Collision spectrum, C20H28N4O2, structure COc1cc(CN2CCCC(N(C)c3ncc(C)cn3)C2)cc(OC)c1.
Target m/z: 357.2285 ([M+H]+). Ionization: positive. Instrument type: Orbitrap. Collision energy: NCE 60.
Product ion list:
> 30 %: 151.0752 [C9H11O2+]. 5–30 %: 70.0648 [C4H8N+]; 91.0539 [C7H7+]; 121.0645 [C8H9O+]. ≤ 5 %: 44.0493 [C2H6N+]; 108.0565; 148.0867 [C8H10N3+]; 234.1498 [C14H20NO2+].
